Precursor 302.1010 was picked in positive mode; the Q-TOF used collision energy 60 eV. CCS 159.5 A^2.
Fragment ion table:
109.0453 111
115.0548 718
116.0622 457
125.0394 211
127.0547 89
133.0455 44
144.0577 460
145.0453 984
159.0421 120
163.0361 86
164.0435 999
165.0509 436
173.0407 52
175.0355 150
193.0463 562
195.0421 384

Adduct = [M+H]+
Neutral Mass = 301.0926
Formula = C14H14F3NO3
Rdbe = 7
Groups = carboxylic acid, amide, benzene ring, trifluoromethyl
Name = 2-(N-methyl-1-{2-[2-(trifluoromethyl)phenyl]cyclopropyl}formamido)acetic acid
Smiles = CN(CC(=O)O)C(=O)C1CC1c1ccccc1C(F)(F)F
